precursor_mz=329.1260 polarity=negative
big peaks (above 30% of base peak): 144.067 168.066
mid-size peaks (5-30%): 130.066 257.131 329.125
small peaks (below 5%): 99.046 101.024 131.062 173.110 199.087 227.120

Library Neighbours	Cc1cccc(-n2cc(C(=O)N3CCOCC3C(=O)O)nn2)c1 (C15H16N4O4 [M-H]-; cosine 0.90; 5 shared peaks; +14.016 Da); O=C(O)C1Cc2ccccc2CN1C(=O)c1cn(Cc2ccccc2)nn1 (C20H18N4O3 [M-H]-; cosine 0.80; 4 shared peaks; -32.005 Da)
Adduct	[M-H]-
Neutral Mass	330.1328
Candidate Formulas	C16H24ClFN2S (0.0 ppm), C13H27FO4S2 (-0.6 ppm), C16H18N4O4 (+1.4 ppm), C10H23ClN4O6 (+8.1 ppm); 55 CHNOPSFCl formulas within 10 ppm
Formula	C16H18N4O4
Precursor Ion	C16H17N4O4-
Smiles	Cc1cccc(-n2cc(C(=O)N3CCOCC3CC(=O)O)nn2)c1
Instrument	Bruker timsTOF Pro 2
Collision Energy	20 eV
Ccs	179.8
